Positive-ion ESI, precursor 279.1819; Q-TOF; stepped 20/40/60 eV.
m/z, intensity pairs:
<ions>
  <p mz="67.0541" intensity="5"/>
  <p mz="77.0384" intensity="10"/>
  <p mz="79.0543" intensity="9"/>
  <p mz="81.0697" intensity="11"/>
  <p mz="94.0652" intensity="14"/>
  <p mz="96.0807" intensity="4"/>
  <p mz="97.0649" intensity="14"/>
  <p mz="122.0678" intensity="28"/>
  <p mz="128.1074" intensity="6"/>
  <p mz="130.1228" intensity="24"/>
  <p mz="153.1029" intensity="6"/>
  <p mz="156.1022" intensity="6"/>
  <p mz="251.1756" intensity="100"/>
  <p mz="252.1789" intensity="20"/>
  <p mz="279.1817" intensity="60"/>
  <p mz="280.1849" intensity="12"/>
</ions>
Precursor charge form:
[M+H]+
Uncharged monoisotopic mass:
278.1743
What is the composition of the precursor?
C14H23N4O2+
Which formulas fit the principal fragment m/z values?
130.1228 C7H16NO+, 97.0649 C6H9O+, 94.0652 C6H8N+, 81.0697 C6H9+, 79.0543 C6H7+
Give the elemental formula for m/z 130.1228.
C7H16NO+
To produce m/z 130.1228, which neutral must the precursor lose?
C7H7N3O
Which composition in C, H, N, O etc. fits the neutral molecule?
C14H22N4O2
Equivalents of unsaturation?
6
Detected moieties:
amide
SMILES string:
CN(CC1CCCCO1)C(=O)C1CCc2[nH]nnc2C1
Q: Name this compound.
N-methyl-N-[(oxan-2-yl)methyl]-4,5,6,7-tetrahydro-1H-1,2,3-benzotriazole-5-carboxamide
